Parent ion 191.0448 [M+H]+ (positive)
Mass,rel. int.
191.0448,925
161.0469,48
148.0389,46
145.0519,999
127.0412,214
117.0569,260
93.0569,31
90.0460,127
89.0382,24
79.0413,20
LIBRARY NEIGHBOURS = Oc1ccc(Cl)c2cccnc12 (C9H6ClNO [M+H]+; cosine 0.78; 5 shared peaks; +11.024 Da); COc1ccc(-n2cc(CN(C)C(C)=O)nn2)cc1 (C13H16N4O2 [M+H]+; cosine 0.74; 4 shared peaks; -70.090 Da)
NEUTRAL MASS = 190.0378
CANDIDATE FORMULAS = C7H8F2N2S (-0.5 ppm), C6H10ClF3O (+1.6 ppm), C9H6N2O3 (-1.7 ppm), C5H10F3O2P (+2.5 ppm)
FORMULA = C9H6N2O3
FRAGMENTS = 145.0519 C9H7NO+, 127.0412 C9H5N+, 117.0569 C8H7N+
RDBE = 8
NAME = Nitroxoline
SMILES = O=[N+]([O-])c1ccc(O)c2ncccc12
INSTRUMENT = Orbitrap ID-X
COLLISION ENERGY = stepped or merged NCE 20/30/60
